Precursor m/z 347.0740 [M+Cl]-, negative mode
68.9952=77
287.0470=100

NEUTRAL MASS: 312.1045
CANDIDATE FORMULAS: C16H22ClO2P (0.0 ppm), C16H16N4OS (+0.4 ppm), C11H16F4N4S (+4.5 ppm); 24 CHNOPSFCl formulas within 5 ppm
FORMULA: C16H16N4OS
INSTRUMENT: Orbitrap ID-X
COLLISION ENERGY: NCE 15/20/60 merged
